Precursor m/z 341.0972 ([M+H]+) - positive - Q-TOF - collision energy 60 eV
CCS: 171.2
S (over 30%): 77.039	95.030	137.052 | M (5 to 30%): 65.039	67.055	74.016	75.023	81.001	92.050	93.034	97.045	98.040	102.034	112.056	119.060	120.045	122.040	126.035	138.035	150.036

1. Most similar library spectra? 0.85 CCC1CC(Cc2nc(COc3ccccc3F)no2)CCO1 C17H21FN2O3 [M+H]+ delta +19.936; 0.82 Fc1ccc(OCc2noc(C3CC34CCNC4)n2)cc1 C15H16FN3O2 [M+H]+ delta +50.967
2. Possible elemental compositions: C13H11F3N6O2 (+1.1 ppm), C15H17FN2O4S (+1.8 ppm), C16H10F2N6O (+4.4 ppm); 96 CHNOPSFCl formulas within 10 ppm
3. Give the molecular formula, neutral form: C15H17FN2O4S
4. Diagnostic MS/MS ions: 77.039 = phenyl
5. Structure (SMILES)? CS(=O)(=O)CC1(Cc2nc(COc3ccccc3F)no2)CC1
